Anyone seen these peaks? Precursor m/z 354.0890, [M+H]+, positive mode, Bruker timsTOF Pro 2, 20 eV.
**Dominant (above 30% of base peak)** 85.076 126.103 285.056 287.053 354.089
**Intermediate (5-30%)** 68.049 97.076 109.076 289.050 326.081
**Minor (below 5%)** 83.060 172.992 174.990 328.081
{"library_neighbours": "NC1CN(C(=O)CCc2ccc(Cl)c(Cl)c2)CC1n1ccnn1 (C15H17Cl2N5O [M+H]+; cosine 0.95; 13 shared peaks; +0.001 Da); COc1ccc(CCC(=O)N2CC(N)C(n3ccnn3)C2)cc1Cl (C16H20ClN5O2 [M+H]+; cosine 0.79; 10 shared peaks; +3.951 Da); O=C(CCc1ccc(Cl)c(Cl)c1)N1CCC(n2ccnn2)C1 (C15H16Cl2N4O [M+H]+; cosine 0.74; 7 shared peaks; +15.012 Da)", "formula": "C15H17Cl2N5O", "smiles": "NC1CN(C(=O)CCc2ccc(Cl)cc2Cl)CC1n1ccnn1", "name": "1-[(3R,4S)-3-amino-4-(1H-1,2,3-triazol-1-yl)pyrrolidin-1-yl]-3-(2,4-dichlorophenyl)propan-1-one"}
